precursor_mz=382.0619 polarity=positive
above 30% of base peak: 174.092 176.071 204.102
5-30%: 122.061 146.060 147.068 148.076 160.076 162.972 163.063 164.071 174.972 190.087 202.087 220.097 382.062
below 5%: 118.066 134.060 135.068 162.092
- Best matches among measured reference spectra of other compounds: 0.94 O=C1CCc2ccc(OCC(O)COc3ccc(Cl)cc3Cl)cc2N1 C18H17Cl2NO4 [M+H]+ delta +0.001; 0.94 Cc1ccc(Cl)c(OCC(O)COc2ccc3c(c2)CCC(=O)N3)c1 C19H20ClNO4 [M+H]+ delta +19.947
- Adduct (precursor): [M+H]+
- Candidate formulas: C14H18ClFNO6P (+0.5 ppm), C18H17Cl2NO4 (+3.0 ppm), C10H5F6N9O (+6.6 ppm); 165 CHNOPSFCl formulas within 10 ppm
- Formula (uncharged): C18H17Cl2NO4
- MS2 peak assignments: 220.097 C12H14NO3+; 204.102 C12H14NO2+; 190.087 C11H12NO2+; 176.071 C10H10NO2+; 174.092 C11H12NO+; 164.071 C9H10NO2+; 163.063 C9H9NO2+; 146.060 C9H8NO+
- Functional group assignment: lactam, alcohol, benzene ring, aryl chloride
- Deduced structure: O=C1CCc2ccc(OCC(O)COc3c(Cl)cccc3Cl)cc2N1
- Title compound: 7-[3-(2,6-dichlorophenoxy)-2-hydroxypropoxy]-1,2,3,4-tetrahydroquinolin-2-one
- Which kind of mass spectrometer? Bruker timsTOF Pro 2
- CE: 40 eV
- CCS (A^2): 194.8
